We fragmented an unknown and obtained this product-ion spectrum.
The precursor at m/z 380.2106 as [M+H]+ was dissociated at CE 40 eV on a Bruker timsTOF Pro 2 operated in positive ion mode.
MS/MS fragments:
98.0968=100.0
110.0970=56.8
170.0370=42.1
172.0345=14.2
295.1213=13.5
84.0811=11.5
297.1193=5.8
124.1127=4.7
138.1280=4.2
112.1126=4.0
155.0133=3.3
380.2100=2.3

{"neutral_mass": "379.2027", "neutral_losses": "C5H11N (piperidine) to 295.1213", "diagnostic_ions": "84.0811 = tetrahydropyridinium (piperidine type)", "formula": "C20H30ClN3O2", "smiles": "COc1ccc(Cl)cc1NC(=O)C(C)N1CCC(N2CCCCC2)CC1"}
